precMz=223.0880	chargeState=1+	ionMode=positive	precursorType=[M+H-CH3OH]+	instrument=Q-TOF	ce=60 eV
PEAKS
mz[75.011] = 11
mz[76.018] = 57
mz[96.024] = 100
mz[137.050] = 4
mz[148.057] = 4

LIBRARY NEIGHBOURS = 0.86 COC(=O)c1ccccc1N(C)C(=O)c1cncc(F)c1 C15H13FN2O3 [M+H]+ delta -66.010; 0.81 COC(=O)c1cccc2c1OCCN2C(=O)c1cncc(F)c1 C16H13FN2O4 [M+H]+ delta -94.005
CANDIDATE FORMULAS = C12H15FN2O3 (+1.1 ppm), C7H19ClN6S (-4.3 ppm), C11H20ClFO3 (-6.1 ppm), C7H18N4O4S (+8.1 ppm), C12H15F5 (-9.7 ppm); 19 CHNOPSFCl formulas within 10 ppm
FORMULA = C12H15FN2O3
FRAGMENTS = 137.050 C7H6FN2+, 96.024 C5H3FN+, 76.018 C5H2N+
RDBE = 6
GROUPS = amide, methoxy, pyridine, morpholine, aryl fluoride
SMILES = C(=O)(c1ccc(F)cn1)N1CCOC(COC)C1
